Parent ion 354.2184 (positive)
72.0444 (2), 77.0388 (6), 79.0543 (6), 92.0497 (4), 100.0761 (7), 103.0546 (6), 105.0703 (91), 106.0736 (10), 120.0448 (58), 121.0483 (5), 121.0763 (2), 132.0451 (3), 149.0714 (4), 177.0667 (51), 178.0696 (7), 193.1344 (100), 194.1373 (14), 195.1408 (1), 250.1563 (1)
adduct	[M+H]+
formula	C21H27N3O2
precursor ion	C21H28N3O2+
fragments	193.1344 C11H17N2O+; 120.0448 C7H6NO+; 105.0703 C8H9+
diagnostic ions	77.0388 = phenyl
smiles	CCN(CC)C(=O)c1cccc(NC(=O)CNC(C)c2ccccc2)c1
instrument	Bruker timsTOF Pro 2
collision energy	40 eV
ccs	188.5
